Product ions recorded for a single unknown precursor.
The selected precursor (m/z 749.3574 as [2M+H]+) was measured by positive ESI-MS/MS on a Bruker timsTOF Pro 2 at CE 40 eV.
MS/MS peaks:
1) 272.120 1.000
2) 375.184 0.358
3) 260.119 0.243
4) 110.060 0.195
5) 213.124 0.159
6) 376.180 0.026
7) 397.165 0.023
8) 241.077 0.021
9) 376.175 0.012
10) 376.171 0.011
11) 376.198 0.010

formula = C19H23FN4O3
smiles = COC(C)C(=O)NCC1CC(=O)N(C)C1c1cnn(-c2ccc(F)cc2)c1
